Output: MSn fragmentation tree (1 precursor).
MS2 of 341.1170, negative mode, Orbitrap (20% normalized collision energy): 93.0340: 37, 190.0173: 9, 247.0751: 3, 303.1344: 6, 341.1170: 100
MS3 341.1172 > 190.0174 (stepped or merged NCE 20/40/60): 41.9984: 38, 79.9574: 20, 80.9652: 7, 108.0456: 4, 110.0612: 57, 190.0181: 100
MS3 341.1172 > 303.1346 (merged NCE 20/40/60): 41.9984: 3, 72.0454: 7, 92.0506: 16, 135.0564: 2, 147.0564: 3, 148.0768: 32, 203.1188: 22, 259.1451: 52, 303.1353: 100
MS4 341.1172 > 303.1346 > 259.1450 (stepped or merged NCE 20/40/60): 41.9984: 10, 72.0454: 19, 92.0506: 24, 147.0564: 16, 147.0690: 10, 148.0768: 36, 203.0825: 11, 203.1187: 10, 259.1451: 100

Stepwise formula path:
C15H21N2O5S- -(C9H13NO)-> C6H8NO4S-
ADDUCT: [M-H]-
FORMULA: C15H22N2O5S
SMILES: CN(CCOc1ccccc1)S(=O)(=O)N1CCC(C(=O)O)CC1
